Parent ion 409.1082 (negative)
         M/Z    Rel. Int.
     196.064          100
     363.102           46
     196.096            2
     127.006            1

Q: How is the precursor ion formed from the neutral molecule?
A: [M+HCOO]-
Q: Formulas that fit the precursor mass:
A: C17H18ClFN4O2 (-0.6 ppm), C14H22Cl2F4N2 (+1.0 ppm), C16H26FO2PS2 (+1.1 ppm), C20H19F3OS (-2.4 ppm), C14H27ClF2O2S2 (-2.5 ppm); 62 CHNOPSFCl formulas within 5 ppm
Q: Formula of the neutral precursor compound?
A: C17H18ClFN4O2
Q: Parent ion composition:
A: C18H19ClFN4O4-
Q: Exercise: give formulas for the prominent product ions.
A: 363.102 C17H17ClFN4O2-
Q: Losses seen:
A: CH2O2 (formic acid from the adduct) to 363.102
Q: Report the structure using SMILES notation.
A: COc1ccc(NC(=O)N2CCN(c3ccncc3Cl)CC2)cc1F
Q: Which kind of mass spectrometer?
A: Orbitrap ID-X
Q: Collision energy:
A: 20% (normalized)
